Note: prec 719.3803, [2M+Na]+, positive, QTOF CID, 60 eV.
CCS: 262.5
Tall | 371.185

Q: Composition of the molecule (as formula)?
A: C21H24N4O
Q: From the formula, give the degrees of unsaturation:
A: 12
